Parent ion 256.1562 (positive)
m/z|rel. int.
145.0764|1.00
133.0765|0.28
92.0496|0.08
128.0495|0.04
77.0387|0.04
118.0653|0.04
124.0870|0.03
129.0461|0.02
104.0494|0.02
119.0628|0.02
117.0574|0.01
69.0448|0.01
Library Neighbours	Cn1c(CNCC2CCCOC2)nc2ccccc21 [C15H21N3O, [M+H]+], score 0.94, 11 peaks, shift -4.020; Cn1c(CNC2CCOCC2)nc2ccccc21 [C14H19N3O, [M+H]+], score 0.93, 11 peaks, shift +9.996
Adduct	[M+H]+
Formula	C14H17N5
Precursor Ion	C14H18N5+
Smiles	Cn1c(CNCCn2cccn2)nc2ccccc21
Name	[(1-methyl-1H-1,3-benzodiazol-2-yl)methyl][2-(1H-pyrazol-1-yl)ethyl]amine
Instrument	Bruker timsTOF Pro 2
Collision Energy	40 eV
Ccs	155.4
